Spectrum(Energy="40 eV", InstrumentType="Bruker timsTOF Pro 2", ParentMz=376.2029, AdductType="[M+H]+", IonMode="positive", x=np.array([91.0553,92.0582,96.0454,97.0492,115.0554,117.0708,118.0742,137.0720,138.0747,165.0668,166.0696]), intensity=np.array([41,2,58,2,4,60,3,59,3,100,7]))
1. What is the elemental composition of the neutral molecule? C23H25N3O2
2. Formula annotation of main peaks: 165.0668 C8H9N2O2+, 137.0720 C7H9N2O+, 117.0708 C9H9+, 115.0554 C9H7+, 91.0553 C7H7+
3. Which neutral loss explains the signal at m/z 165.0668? C15H17N
4. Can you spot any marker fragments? 91.0553 = benzyl/tropylium
5. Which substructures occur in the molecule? amide; benzene ring; pyrimidine
6. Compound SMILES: Cc1nc(C)c(CC(=O)NC(CCc2ccccc2)c2ccccc2)c(=O)[nH]1
